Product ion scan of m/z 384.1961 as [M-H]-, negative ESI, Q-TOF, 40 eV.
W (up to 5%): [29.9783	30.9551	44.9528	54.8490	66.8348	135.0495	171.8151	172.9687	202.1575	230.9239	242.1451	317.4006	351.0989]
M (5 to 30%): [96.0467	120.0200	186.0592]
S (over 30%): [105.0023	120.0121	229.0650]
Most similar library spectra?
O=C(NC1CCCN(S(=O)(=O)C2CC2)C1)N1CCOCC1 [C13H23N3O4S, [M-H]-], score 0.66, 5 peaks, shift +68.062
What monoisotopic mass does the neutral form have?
385.2035
Which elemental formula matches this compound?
C18H31N3O4S
Fragmentation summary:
229.0650 C9H13N2O3S-, 120.0121 C3H6NO2S-, 105.0023 C3H5O2S-
Common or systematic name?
3-cyclobutoxy-N-[(3R)-1-(cyclopropanesulfonyl)piperidin-3-yl]piperidine-1-carboxamide
Write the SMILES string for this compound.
O=C(NC1CCCN(S(=O)(=O)C2CC2)C1)N1CCCC(OC2CCC2)C1
